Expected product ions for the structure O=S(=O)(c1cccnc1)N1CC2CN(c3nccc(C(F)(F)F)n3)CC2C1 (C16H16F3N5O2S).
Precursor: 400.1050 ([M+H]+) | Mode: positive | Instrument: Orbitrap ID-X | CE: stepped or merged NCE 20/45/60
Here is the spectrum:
#1 <p m="44.0494" h="9"/> C2H6N+
#2 <p m="53.0384" h="2"/> C4H5+
#3 <p m="68.0492" h="4"/> C4H6N+
#4 <p m="78.0335" h="2"/> C5H4N+
#5 <p m="79.0414" h="2"/>
#6 <p m="80.0492" h="17"/> C5H6N+
#7 <p m="82.0648" h="5"/> C5H8N+
#8 <p m="94.0648" h="6"/> C6H8N+
#9 <p m="95.0363" h="3"/>
#10 <p m="96.0441" h="7"/>
#11 <p m="144.0111" h="5"/> C5H6NO2S+
#12 <p m="190.0587" h="21"/> C7H7F3N3+
#13 <p m="228.0747" h="6"/> C10H9F3N3+
#14 <p m="240.0747" h="5"/> C11H9F3N3+
#15 <p m="257.1009" h="14"/> C11H12F3N4+
#16 <p m="400.1044" h="100"/> C16H17F3N5O2S+
